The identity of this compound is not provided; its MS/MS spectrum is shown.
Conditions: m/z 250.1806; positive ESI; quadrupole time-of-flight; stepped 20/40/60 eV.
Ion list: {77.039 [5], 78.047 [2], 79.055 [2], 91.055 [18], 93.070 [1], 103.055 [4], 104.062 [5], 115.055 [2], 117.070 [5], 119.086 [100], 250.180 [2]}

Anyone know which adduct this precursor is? [M+H]+. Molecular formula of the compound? C15H23NO2. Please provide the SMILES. Cc1ccc(CNCC2(O)CCOCC2)c(C)c1.
